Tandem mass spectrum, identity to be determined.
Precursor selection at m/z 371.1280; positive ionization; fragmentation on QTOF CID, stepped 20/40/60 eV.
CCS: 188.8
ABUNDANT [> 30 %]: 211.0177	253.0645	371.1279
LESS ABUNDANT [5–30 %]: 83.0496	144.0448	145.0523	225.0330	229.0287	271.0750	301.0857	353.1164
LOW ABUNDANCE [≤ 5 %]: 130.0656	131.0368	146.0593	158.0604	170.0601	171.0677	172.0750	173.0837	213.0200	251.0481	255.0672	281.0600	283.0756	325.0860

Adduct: [M+H]+
Formula: C16H22N2O6S
Smiles: CCC1CN(c2ccc(S(N)(=O)=O)cc2C(=O)O)CC2(CCOC2)O1
